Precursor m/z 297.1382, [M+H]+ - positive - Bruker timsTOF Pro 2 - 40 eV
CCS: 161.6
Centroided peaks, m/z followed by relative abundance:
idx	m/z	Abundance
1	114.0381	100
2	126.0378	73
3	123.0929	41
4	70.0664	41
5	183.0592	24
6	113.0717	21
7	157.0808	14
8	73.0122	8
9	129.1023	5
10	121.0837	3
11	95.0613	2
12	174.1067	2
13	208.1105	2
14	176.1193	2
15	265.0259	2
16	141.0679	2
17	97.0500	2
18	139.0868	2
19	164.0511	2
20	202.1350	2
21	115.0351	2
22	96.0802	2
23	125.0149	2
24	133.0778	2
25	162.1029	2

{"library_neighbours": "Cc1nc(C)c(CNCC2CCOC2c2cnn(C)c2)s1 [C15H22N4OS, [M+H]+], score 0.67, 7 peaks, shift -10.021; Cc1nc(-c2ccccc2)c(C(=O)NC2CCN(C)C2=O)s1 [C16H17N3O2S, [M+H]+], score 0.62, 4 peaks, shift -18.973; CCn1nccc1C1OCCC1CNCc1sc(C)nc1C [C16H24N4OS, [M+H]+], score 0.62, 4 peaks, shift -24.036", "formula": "C13H20N4O2S", "smiles": "Cc1cnc(CCN(C)C(=O)C2CCCN2C(N)=O)s1", "name": "(2S)-N2-methyl-N2-[2-(5-methyl-1,3-thiazol-2-yl)ethyl]pyrrolidine-1,2-dicarboxamide"}
